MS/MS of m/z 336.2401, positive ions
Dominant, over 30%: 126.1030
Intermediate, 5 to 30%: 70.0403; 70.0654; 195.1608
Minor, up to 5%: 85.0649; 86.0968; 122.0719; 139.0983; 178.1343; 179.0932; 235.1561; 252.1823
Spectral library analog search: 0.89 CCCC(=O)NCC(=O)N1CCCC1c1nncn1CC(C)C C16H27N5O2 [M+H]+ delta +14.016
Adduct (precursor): [M+H]+
Possible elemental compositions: C17H29N5O2 (+2.1 ppm), C16H33NO6 (+6.1 ppm), C12H27F2N9 (-8.7 ppm); 11 CHNOPSFCl formulas within 10 ppm
What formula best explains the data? C17H29N5O2
Structure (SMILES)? CCC(C)C(=O)NCC(=O)N1CCCC1c1nncn1CC(C)C
Instrument: Bruker timsTOF Pro 2
Energy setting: 40 eV
Collision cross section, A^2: 178.9
